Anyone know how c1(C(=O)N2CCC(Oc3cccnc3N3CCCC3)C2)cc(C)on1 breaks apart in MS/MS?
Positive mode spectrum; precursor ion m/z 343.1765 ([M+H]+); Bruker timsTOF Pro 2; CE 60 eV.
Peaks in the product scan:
ABUNDANT, > 30 %: 123.055 [C6H7N2O+] 110.024 [C5H4NO2+] 163.087 [C9H11N2O+] 165.103 [C9H13N2O+] 82.029 [C4H4NO+]
LESS ABUNDANT, 5–30 %: 111.055 [C5H7N2O+] 135.056 [C7H7N2O+] 121.041 [C6H5N2O+] 94.030 [C5H4NO+] 95.037 70.065 [C4H8N+] 96.045 [C5H6NO+] 145.004
LOW ABUNDANCE, ≤ 5 %: 148.065 [C8H8N2O+] 137.071 [C7H9N2O+] 122.060 [C7H8NO+] 78.034 [C5H4N+] 93.045 [C5H5N2+] 146.061 [C9H8NO+] 80.049 [C5H6N+]
CCS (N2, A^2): 174.0
